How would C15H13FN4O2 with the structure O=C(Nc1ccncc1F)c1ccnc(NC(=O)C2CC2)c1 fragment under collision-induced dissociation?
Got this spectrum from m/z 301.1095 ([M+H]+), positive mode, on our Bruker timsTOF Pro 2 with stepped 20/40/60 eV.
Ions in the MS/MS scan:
69.034/7;
93.045/8;
94.053/9;
114.036/24;
121.040/18;
189.066/8;
213.078/7;
216.057/6;
233.084/66;
281.104/12;
283.100/15;
301.110/100
